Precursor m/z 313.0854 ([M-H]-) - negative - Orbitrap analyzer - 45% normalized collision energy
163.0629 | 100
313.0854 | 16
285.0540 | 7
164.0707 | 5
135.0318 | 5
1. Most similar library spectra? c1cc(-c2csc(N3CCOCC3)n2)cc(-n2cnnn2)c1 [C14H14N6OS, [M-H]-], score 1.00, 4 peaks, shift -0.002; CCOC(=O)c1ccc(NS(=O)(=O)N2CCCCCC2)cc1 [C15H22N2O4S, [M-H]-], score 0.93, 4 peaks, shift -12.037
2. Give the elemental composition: C13H18N2O5S
3. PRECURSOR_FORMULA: C13H17N2O5S-
4. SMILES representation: O=C(OCC)c1ccc(NS(=O)(=O)N2CCOCC2)cc1
